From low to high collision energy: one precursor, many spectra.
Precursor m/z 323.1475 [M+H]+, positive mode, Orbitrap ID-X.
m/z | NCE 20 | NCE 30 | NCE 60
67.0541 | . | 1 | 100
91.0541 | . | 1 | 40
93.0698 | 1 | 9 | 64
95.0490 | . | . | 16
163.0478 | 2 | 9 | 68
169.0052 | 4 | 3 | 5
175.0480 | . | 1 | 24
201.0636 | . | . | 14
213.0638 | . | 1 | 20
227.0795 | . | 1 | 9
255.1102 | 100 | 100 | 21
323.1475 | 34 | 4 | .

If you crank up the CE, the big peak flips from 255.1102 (C13H14F3N2+) to 67.0541 (C5H7+).
Formula	C16H17F3N4
Smiles	FC(F)(F)c1ccnc(N2C3CCC2CC(n2cccn2)C3)c1
